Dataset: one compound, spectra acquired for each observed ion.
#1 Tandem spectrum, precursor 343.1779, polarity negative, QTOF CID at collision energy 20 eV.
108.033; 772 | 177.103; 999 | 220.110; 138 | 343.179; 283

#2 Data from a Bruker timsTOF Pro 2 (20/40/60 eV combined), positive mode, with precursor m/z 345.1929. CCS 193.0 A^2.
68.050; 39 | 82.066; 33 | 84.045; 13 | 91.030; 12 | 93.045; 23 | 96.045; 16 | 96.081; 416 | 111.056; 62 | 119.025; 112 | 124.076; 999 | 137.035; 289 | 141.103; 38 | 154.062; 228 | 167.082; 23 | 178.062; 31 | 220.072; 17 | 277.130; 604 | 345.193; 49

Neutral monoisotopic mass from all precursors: 344.1852 from 343.1779 as [M-H]-; 344.1856 from 345.1929 as [M+H]+.
Which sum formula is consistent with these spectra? C18H24N4O3. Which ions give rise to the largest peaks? from the [M+H]+ precursor, 277.130 C13H17N4O3+; 154.062 C6H8N3O2+; 137.035 C6H5N2O2+; 124.076 C7H10NO+; 96.081 C6H10N+. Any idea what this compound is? 1-[6-(cyclopentyloxy)pyridin-3-yl]-3-(1-cyclopropyl-5-oxopyrrolidin-3-yl)urea. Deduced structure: O(c1ccc(NC(=O)NC2CC(=O)N(C3CC3)C2)cn1)C1CCCC1.
